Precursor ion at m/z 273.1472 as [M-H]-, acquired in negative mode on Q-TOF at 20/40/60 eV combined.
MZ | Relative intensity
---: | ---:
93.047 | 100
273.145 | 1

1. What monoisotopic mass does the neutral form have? 274.1542
2. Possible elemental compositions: C13H18N6O (+1.0 ppm), C12H23ClN4O (-5.7 ppm), C8H18F4N6 (+5.7 ppm); 14 CHNOPSFCl formulas within 10 ppm
3. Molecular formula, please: C13H18N6O
4. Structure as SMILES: CC(C)c1nnc(CNC(=O)Nc2ccncc2)n1C
